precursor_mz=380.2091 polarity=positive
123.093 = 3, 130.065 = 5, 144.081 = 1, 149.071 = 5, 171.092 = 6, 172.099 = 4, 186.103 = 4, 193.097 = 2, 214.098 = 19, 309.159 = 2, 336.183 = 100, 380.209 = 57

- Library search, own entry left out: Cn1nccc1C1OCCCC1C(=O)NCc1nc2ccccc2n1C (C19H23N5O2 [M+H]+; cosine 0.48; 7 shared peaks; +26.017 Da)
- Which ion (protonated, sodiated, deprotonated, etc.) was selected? [M+H]+
- Which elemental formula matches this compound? C21H25N5O2
- Ion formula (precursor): C21H26N5O2+
- Main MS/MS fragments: 336.183 C19H22N5O+, 214.098 C12H12N3O+, 171.092 C11H11N2+, 149.071 C8H9N2O+, 130.065 C9H8N+
- The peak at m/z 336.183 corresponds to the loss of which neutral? C2H4O
- Top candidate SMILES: c1(C)nccn1-c1ccc(CNC(=O)c2nn(C)c3c2CC(C)OC3C)cc1
- Which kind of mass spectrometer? Bruker timsTOF Pro 2
- Energy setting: 40 eV
- CCS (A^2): 209.2
